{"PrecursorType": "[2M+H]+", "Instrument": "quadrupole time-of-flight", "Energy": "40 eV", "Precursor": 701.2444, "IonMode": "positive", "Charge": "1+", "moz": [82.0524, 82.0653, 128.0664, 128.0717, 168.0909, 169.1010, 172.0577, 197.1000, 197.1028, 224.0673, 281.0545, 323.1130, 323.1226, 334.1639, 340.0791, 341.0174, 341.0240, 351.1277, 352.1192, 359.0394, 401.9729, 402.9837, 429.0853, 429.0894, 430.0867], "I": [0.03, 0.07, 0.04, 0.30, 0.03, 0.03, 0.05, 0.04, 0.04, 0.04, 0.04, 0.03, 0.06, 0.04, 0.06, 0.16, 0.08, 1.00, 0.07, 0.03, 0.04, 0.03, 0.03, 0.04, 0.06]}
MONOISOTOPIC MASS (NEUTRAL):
350.1190
Formula:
C16H16F2N4O3
Key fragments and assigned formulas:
197.1028 C8H13N4O2+; 128.0717 C6H10NO2+; 82.0653 C5H8N+
rdbe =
10
Which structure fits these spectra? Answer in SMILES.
O=C(Cc1cc(F)ccc1F)NC1CC(C(=O)O)CC1n1ccnn1
